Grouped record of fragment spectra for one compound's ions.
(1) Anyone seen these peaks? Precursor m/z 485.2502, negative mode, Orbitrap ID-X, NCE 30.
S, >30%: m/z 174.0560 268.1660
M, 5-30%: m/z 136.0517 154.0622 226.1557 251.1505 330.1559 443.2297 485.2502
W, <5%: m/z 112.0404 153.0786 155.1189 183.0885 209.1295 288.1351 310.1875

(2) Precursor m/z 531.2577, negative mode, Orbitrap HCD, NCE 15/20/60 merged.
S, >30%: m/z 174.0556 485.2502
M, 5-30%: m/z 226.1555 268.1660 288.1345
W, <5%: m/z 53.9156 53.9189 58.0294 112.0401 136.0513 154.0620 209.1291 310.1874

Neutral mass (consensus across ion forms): 486.2575 from 485.2502 as [M-H]-; 486.2595 from 531.2577 as [M+HCOO]-
Formula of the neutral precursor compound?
C24H34N6O5
What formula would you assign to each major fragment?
from the [M-H]- precursor, 330.1559 C16H20N5O3-, 268.1660 C13H22N3O3-, 251.1505 C12H19N4O2-, 174.0560 C10H8NO2-, 136.0517 C6H6N3O-
Translate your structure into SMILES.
C(CCN=C(N)N)C(NC(=O)C(CC(C)C)NC(C)=O)C(=O)Nc1ccc2c(C)cc(=O)oc2c1
Common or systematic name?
Ac-Leu-Arg-AMC
